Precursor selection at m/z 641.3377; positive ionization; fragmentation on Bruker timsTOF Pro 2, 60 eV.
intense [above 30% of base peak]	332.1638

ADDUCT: [2M+Na]+
FORMULA: C17H24FNO3
